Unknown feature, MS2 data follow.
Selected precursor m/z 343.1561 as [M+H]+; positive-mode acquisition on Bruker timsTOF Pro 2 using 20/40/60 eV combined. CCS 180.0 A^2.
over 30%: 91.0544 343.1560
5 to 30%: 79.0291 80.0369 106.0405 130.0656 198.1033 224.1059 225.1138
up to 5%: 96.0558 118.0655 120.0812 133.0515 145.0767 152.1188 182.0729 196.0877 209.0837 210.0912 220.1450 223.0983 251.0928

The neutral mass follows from [M+H]+ as 343.1561 - 1.0073 = 342.1488 Da.
Mass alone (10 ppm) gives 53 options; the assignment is C21H18N4O, error +2.2 ppm, RDBE 15.
Annotated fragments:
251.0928 C14H11N4O+, loss of toluene (C7H8)
225.1138 C13H13N4+, loss of C8H6O
91.0544 C7H7+, loss of C14H12N4O; benzyl/tropylium
Fragment-to-structure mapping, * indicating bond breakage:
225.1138 *Nc1c(-c2ccc(C)cc2)nc2ncccn12
In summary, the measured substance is Cc1ccc(-c2nc3ncccn3c2NC(=O)Cc2ccccc2)cc1, of composition C21H18N4O.
